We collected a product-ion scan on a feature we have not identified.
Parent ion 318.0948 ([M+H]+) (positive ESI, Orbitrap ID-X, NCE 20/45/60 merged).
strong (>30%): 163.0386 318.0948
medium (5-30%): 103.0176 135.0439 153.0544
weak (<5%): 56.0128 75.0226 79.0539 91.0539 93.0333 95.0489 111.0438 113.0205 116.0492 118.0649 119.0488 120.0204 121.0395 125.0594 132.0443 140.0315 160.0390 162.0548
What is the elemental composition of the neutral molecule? C14H14F3NO4
Functional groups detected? ester, amide, methoxy, benzene ring, trifluoromethyl
Molecular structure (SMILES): COC(=O)c1ccc(C(=O)N2CC(OCC(F)(F)F)C2)cc1
